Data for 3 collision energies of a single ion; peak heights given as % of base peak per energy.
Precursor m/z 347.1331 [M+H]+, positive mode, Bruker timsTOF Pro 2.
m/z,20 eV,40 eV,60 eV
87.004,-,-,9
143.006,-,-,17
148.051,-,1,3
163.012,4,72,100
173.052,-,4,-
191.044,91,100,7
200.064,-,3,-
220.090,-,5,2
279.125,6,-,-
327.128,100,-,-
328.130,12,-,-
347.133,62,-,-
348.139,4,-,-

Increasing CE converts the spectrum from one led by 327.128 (C14H17F2N4O3+) to one led by 163.012 (C5H2F3N2O+).
Q: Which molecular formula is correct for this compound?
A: C14H17F3N4O3
Q: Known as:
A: 6-[1-ethyl-3-(trifluoromethyl)-1H-pyrazole-4-carbonyl]-octahydro-2H-pyrido[4,3-b][1,4]oxazin-3-one
Q: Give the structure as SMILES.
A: CCn1cc(C(=O)N2CCC3OCC(=O)NC3C2)c(C(F)(F)F)n1
